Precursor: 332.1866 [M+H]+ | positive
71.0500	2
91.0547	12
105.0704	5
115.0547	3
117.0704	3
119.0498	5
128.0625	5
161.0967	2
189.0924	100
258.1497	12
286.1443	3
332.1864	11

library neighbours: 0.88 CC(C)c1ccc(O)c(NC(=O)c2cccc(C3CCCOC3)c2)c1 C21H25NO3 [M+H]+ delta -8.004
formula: C19H25NO4
diagnostic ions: 91.0547 = benzyl/tropylium
smiles: CCOC(=O)C1CCCN1C(=O)c1cccc(C2CCCOC2)c1
instrument: Bruker timsTOF Pro 2
collision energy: stepped 20/40/60 eV
ccs: 182.4
